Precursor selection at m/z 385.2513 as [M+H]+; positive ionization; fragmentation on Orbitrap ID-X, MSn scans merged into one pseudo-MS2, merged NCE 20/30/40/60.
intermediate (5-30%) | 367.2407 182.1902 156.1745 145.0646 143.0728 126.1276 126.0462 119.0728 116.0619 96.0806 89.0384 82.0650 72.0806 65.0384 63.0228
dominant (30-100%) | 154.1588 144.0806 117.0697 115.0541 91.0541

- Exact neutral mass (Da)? 384.2447
- Candidate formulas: C20H36N2O3S (-1.7 ppm), C18H30F2N6O (-2.3 ppm), C21H37O4P (+2.8 ppm), C17H38Cl2N4O (+4.6 ppm); 23 CHNOPSFCl formulas within 5 ppm
- Formula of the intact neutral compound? C20H36N2O3S
- Annotated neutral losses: H2O (water) to 367.2407
- Are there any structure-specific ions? 91.0541 = benzyl/tropylium
- Class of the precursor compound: Phenylbutylamines
- SMILES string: CCN(CCCCCCC)CCCC(O)c1ccc(NS(C)(=O)=O)cc1
- Structure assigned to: Ibutilide
